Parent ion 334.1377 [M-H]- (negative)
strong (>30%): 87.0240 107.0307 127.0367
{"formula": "C17H19F2N3O2", "fragments": "127.0367 C7H5F2-; 107.0307 C7H4F-; 87.0240 C7H3-", "groups": "amide, benzene ring, pyrazole, aryl fluoride", "smiles": "Cn1nccc1C1OCCC1C(=O)NCCc1cc(F)cc(F)c1", "instrument": "Bruker timsTOF Pro 2", "collision_energy": "60 eV", "ccs": "178.4"}
